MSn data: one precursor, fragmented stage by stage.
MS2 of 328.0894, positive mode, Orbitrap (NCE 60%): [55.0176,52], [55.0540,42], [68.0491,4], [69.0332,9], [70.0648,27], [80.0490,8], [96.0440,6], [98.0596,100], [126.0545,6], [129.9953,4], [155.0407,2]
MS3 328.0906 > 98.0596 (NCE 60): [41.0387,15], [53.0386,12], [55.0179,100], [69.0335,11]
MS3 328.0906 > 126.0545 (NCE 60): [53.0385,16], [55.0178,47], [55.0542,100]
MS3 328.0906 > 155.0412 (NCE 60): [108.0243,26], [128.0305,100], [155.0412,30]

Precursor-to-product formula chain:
C14H13F3N3O3+ -(C9H5F3N2O2)-> C5H8NO+
Question: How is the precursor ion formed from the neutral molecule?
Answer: [M+H]+
Question: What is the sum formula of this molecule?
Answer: C14H12F3N3O3
Question: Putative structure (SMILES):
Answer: O=C1CC(c2nc(-c3cc(OC(F)F)ccc3F)no2)CCN1
